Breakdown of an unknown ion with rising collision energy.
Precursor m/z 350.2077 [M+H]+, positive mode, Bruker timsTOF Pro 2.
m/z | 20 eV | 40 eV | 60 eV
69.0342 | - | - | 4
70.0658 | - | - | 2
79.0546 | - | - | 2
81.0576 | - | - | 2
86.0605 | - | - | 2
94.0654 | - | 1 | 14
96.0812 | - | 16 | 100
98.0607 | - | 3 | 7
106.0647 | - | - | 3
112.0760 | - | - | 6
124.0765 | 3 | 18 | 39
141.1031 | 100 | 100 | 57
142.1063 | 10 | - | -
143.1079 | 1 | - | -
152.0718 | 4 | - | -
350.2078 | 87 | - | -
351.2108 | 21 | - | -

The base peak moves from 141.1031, C7H13N2O+, at the lowest energy to 96.0812, C6H10N+, at the highest.
Formula: C18H27N3O4
Smiles: C1(C(N)=O)CCN(C(C)C(=O)NCCc2ccc(OC)c(OC)c2)C1
